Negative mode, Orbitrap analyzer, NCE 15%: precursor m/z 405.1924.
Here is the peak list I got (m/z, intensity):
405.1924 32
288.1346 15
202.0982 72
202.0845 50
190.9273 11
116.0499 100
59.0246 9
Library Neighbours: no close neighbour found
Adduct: [M-H]-
Candidate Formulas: C10H31ClN10O3S (+1.7 ppm), C23H26N4O3 (-2.0 ppm), C15H33ClF2N4O2S (+3.9 ppm), C14H33F2N4O3PS (+4.4 ppm); 52 CHNOPSFCl formulas within 5 ppm
Formula: C23H26N4O3
Fragments: 288.1346 C15H18N3O3-, 202.0982 C11H12N3O-, 116.0499 C8H6N-, 59.0246 CH3N2O-
Smiles: N(C(=O)NCCn1ccc2ccccc21)C1CC(=O)N(c2ccc(OCC)cc2)C1
